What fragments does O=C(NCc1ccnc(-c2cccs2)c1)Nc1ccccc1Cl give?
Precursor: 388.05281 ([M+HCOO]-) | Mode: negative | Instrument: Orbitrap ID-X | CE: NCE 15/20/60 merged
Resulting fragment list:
peakList <- data.frame(productMz = c(342.04626, 215.02742, 175.03264, 160.02171, 126.01081, 90.03420, 44.99764),
  int = c(81, 72, 7, 6, 100, 7, 3),
  ann = c("C17H13ClN3OS-", NA, NA, NA, NA, NA, NA))
